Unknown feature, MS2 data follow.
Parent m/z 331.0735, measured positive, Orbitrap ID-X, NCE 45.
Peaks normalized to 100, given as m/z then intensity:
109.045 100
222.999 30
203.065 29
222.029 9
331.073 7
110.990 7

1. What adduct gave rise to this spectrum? [M+H]+
2. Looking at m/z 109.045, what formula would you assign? C7H6F+
3. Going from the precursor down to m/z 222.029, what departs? C7H6F
4. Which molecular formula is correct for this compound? C17H15FN2S2
5. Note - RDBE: 11
6. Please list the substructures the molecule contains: thioether; benzene ring; thiophene; pyrimidine; aryl fluoride
7. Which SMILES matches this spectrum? n1c(C)nc2sc3c(c2c1SCc1ccc(F)cc1)CCC3
